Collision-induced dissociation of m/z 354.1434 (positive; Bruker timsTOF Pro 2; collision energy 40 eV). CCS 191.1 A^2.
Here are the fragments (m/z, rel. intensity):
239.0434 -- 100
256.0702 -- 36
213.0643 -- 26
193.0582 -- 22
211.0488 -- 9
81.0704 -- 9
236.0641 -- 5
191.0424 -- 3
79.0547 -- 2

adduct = [M+H]+
formula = C17H18F3N3O2
smiles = O=C(NC1CCC(O)CC1)c1ccc(-n2ccc(C(F)(F)F)n2)cc1
